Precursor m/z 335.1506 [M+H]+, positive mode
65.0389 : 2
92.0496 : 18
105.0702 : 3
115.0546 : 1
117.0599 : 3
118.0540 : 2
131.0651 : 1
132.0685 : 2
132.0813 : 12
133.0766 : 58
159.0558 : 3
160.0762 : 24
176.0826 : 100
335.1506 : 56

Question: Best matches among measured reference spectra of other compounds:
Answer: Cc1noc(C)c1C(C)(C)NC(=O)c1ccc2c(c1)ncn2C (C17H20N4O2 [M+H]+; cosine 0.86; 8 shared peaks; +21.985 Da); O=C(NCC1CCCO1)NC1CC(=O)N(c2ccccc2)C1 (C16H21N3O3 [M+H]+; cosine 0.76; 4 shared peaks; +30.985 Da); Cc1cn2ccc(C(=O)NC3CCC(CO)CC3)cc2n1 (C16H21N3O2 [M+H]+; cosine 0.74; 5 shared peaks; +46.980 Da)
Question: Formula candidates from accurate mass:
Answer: C19H18N4O2 (+1.0 ppm), C12H23FN6S2 (+7.1 ppm), C11H25ClF2N4OS (+8.3 ppm), C10H25F2N4O2PS (+8.8 ppm); 58 CHNOPSFCl formulas within 10 ppm
Question: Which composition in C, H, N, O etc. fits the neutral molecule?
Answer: C19H18N4O2
Question: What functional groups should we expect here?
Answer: amide; lactam; benzene ring; pyridine; imidazole
Question: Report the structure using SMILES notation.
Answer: c1cc(C)cn2c(C(=O)NC(C)c3ccc4c(c3)CC(=O)N4)cnc12
Question: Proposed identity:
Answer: 6-methyl-N-[1-(2-oxo-2,3-dihydro-1H-indol-5-yl)ethyl]imidazo[1,2-a]pyridine-3-carboxamide
Question: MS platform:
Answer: Bruker timsTOF Pro 2
Question: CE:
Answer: 20/40/60 eV combined
Question: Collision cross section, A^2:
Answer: 192.2
